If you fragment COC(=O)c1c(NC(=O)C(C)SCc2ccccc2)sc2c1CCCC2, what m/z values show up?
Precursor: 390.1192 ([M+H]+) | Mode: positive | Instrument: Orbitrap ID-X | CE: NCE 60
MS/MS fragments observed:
206.0634 100 C11H12NOS+
91.0540 96 C7H7+
180.0477 25 C9H10NOS+
117.0697 7
224.0740 5 C11H14NO2S+
178.0321 4 C9H8NOS+
192.0476 3 C10H10NOS+
212.0739 3 C10H14NO2S+
